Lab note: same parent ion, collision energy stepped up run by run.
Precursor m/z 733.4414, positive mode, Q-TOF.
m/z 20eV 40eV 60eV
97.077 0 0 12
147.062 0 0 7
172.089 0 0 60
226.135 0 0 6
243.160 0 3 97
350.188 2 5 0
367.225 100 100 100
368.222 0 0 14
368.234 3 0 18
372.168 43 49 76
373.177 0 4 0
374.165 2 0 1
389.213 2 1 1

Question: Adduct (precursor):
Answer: [2M+H]+
Question: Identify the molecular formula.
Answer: C20H26N6O
Question: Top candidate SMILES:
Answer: CC1(C)Cc2c(cnn2-c2ccccn2)CN(C(=O)C(N)CCCC#N)C1
